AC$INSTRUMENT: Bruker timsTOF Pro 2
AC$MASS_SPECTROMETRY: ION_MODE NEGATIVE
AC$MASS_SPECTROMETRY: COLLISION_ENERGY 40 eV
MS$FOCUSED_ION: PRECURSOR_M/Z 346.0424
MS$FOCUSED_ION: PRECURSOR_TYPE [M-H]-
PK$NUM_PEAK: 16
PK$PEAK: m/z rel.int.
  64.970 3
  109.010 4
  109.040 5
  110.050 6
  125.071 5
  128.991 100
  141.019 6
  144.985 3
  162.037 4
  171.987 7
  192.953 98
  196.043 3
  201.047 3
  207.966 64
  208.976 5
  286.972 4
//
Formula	C13H15ClFN3O3S
Smiles	CN(C)Cc1nc(CNS(=O)(=O)c2ccc(F)cc2Cl)co1
Name	2-chloro-N-({2-[(dimethylamino)methyl]-1,3-oxazol-4-yl}methyl)-4-fluorobenzene-1-sulfonamide
